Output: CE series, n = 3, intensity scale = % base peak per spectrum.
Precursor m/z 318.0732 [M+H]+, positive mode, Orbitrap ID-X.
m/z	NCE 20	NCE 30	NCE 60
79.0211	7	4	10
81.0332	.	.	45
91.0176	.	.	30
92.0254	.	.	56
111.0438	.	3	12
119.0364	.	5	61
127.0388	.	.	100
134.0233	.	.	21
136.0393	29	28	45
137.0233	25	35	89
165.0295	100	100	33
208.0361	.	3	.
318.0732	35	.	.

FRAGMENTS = 165.0295 C7H5N2O3+, 137.0233 C7H5O3+, 136.0393 C7H6NO2+, 134.0233 C7H4NO2+, 119.0364 C7H5NO+, 111.0438 C6H7O2+, 91.0176 C6H3O+, 81.0332 C5H5O+
FORMULA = C14H11N3O6
SMILES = O=C(NN=Cc1ccc(O)c([N+](=O)[O-])c1)c1cc(O)cc(O)c1
NAME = Neuraminidase-IN-1
